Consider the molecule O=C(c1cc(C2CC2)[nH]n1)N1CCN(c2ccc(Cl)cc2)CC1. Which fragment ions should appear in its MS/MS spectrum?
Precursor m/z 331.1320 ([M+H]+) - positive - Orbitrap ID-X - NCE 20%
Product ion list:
# Mass	abundance	annotation
331.1317	100	C17H20ClN4O+
153.0657	26
178.0975	25	C9H12N3O+
288.0900	12	C15H15ClN3O+
197.0839	11	C10H14ClN2+
135.0552	9	C7H7N2O+
204.1133	2	C11H14N3O+
195.0683	2	C10H12ClN2+
